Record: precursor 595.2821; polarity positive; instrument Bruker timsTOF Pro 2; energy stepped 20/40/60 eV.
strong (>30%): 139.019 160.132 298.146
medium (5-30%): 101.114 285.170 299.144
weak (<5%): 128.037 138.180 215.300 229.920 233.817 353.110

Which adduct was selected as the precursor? [2M+H]+. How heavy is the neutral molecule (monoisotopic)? 297.1376. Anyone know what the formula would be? C15H20FNO4. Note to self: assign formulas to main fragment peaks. 160.132 C8H18NO2+, 139.019 C7H4FO2+. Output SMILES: COC(=O)C(CC(C)C)N(C)C(=O)c1ccc(O)c(F)c1.
